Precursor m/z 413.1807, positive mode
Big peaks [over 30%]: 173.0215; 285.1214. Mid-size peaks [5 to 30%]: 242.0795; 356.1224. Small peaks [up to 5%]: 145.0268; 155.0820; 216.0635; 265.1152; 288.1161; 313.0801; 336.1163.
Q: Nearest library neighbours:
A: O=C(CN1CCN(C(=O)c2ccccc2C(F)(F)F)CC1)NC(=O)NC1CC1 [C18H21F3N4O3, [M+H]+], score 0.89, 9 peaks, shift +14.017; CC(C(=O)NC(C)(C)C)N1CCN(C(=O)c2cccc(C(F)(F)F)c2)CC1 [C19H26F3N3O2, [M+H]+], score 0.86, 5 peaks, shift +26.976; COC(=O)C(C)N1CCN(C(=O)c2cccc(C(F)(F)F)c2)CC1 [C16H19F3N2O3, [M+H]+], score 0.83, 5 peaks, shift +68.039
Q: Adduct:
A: [M+H]+
Q: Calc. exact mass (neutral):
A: 412.1722
Q: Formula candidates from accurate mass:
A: C19H23F3N4O3 (+2.9 ppm), C22H30F2OS2 (+6.8 ppm), C25H29FS2 (+9.6 ppm); 136 CHNOPSFCl formulas within 10 ppm
Q: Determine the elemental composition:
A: C19H23F3N4O3
Q: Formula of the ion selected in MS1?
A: C19H24F3N4O3+
Q: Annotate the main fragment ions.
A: 356.1224 C16H17F3N3O3+, 336.1163 C16H16F2N3O3+, 285.1214 C14H16F3N2O+, 242.0795 C12H11F3NO+, 173.0215 C8H4F3O+
Q: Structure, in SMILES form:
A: N(C(=O)NC1CC1)C(=O)C(C)N1CCN(C(=O)c2ccccc2C(F)(F)F)CC1
Q: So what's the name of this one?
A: 3-cyclopropyl-1-(2-{4-[2-(trifluoromethyl)benzoyl]piperazin-1-yl}propanoyl)urea
Q: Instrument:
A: Bruker timsTOF Pro 2
Q: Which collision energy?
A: 40 eV
Q: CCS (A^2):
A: 195.4
